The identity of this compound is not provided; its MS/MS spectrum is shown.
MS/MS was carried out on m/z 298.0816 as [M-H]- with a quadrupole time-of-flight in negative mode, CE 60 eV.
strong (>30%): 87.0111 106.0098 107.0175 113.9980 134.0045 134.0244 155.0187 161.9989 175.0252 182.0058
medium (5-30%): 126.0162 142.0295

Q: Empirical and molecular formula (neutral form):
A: C13H12F3N3O2
Q: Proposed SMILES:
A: Cc1cc(C(=O)Nc2ccc(O)c(C(F)(F)F)c2)n(C)n1
Q: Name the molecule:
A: N-[4-hydroxy-3-(trifluoromethyl)phenyl]-1,3-dimethyl-1H-pyrazole-5-carboxamide
